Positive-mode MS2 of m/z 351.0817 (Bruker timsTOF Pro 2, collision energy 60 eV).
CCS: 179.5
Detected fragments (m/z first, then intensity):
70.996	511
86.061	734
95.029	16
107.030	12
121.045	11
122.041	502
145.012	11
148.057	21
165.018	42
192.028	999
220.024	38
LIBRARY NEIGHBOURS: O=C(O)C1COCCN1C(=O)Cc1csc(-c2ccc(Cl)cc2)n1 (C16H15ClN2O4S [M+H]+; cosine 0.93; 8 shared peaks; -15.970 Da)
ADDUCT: [M+H]+
FORMULA: C16H15FN2O4S
SMILES: O=C(O)C1COCCN1C(=O)Cc1csc(-c2cccc(F)c2)n1
